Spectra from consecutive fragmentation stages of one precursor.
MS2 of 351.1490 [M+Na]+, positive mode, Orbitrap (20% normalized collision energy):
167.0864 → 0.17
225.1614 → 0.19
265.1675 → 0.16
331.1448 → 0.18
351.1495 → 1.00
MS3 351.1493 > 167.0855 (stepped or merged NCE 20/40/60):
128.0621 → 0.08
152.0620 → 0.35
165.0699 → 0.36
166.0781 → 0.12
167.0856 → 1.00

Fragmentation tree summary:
C19H21FN2NaO2+ -(C6H10FN2NaO2)-> C13H11+
Formula: C19H21FN2O2
Smiles: CC(NC(=O)C(c1ccccc1)c1ccccc1)C(=O)NCCF
